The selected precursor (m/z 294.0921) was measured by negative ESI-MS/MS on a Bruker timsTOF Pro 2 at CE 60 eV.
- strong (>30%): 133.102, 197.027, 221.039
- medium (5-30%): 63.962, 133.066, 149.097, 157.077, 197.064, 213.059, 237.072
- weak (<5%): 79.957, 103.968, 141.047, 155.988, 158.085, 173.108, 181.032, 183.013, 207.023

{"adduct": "[M-H]-", "formula": "C13H17N3O3S", "smiles": "Cc1nonc1NS(=O)(=O)c1ccc(C(C)(C)C)cc1"}
